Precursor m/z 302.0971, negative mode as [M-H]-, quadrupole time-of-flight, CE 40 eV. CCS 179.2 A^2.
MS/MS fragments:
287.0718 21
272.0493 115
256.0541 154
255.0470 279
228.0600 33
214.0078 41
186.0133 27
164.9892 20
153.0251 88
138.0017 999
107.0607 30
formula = C15H17N3O2S
smiles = COc1cc(SC)ccc1NC(=O)c1cc(C2CC2)[nH]n1
